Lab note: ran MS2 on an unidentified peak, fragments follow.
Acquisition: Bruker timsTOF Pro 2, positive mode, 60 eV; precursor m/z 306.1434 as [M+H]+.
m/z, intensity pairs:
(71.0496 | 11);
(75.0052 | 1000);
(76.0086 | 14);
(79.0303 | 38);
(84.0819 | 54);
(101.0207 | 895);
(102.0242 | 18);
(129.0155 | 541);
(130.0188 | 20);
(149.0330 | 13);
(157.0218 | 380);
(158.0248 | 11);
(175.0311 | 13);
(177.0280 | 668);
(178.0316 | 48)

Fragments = 177.0280 C6H4F3N2O+, 84.0819 C5H10N+
Formula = C13H18F3N3O2
Smiles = CCOC1CC(N(C)C(=O)c2[nH]nc(C(F)(F)F)c2C)C1
